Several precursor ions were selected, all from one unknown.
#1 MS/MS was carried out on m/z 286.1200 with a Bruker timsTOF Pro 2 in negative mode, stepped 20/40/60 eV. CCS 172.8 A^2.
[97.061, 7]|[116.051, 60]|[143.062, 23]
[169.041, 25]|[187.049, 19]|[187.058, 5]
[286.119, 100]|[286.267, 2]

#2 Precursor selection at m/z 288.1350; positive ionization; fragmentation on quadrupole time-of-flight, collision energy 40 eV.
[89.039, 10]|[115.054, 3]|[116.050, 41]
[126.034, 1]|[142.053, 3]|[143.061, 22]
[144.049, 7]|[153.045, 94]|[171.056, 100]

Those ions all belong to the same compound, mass 287.1273 from 286.1200 as [M-H]-, 287.1277 from 288.1350 as [M+H]+.
Which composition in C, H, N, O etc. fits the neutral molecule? C15H17N3O3. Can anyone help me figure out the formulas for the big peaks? from the [M-H]- precursor, 169.041 C10H5N2O-, 143.062 C9H7N2-, 116.051 C8H6N-. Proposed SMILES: O=C(c1ccccc1-c1cn[nH]c1)N1CCOC(CO)C1. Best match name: {4-[2-(1H-pyrazol-4-yl)benzoyl]morpholin-2-yl}methanol.
